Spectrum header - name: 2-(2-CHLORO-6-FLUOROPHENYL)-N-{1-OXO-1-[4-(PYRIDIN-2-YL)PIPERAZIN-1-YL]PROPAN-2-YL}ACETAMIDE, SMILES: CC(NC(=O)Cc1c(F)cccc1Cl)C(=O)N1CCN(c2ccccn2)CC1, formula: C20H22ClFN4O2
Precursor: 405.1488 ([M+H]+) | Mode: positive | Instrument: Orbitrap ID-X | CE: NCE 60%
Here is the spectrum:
strong (>30%): 121.0758 44.0493
medium (5-30%): 164.1183 143.0057
weak (<5%): 147.0915 95.0600 70.0648
